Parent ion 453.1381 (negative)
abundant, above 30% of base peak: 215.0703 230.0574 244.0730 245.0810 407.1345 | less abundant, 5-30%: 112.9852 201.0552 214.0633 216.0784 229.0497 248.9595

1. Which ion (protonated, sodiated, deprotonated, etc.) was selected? [M+HCOO]-
2. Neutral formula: C20H24O9
3. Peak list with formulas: 407.1345 C20H23O9-; 245.0810 C14H13O4-; 244.0730 C14H12O4-
4. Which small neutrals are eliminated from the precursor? CH2O2 (formic acid from the adduct) to 407.1345
5. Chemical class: Organic oxygen compounds > Organooxygen compounds
6. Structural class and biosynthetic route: Polyketides > Naphthalenes > Naphthalenes and derivatives
7. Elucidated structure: COc1cc(OC2OC(CO)C(O)C(O)C2O)cc2cc(C)c(C(C)=O)c(O)c12
8. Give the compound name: Tinnevellin glucoside
9. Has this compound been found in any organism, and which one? Senna alexandrina
10. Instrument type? Orbitrap ID-X, MSn scans merged into one pseudo-MS2
11. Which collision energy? merged NCE 15/20/40/60
